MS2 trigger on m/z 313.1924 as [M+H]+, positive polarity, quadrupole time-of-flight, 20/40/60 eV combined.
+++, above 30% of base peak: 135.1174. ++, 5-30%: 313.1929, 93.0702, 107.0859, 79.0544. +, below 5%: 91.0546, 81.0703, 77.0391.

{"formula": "C19H24N2O2", "smiles": "Cc1cc(C(=O)N(CCC#N)C23CC4CC(CC(C4)C2)C3)co1", "name": "N-(adamantan-1-yl)-N-(2-cyanoethyl)-5-methylfuran-3-carboxamide"}
